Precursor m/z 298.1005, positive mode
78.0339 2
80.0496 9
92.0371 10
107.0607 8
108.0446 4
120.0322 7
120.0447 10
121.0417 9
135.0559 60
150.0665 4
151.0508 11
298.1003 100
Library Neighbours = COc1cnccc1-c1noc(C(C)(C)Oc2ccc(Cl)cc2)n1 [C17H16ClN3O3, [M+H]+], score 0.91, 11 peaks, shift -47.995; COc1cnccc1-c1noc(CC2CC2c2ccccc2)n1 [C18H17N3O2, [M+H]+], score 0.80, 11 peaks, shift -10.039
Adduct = [M+H]+
Neutral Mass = 297.0925
Formula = C13H13F2N3O3
Rdbe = 8
Smiles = COc1cnccc1-c1noc(C2CCC(F)(F)CO2)n1
Instrument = Bruker timsTOF Pro 2
Collision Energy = 20/40/60 eV combined
Ccs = 171.3
